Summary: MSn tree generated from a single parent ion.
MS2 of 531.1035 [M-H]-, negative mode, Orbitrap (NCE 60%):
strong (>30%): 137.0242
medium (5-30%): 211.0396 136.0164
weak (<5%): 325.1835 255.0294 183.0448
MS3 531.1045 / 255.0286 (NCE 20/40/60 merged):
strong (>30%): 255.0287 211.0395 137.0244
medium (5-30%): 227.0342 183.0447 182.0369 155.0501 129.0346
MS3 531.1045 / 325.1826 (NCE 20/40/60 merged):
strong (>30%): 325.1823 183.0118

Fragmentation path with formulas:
C27H19N2O10-, minus C13H12N2O5 gives C14H7O5-
Q: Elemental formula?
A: C27H20N2O10
Q: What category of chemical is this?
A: Diphenylethers
Q: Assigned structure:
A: Oc1ccc(C=O)cc1Oc1cc(C(=O)OC2C=COC=C3C=C4C(=O)N(C)C(=O)C(=O)N4C32)ccc1OC
Q: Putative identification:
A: Dethiosecoemestrin
